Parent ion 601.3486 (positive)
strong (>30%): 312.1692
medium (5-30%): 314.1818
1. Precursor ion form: [2M+Na]+
2. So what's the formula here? C16H23N3O2
3. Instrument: Bruker timsTOF Pro 2
4. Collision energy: 20 eV
5. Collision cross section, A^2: 238.3
